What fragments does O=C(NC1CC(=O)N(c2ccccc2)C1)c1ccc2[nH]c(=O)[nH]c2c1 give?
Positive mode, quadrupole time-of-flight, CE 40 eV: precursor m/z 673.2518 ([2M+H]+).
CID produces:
160.0752 <100> C10H10NO+ / 337.1304 <67> C18H17N4O3+ / 161.0349 <15> C8H5N2O2+ / 178.0607 <6> C8H8N3O2+ / 174.0913 <5> / 161.0393 <3>.
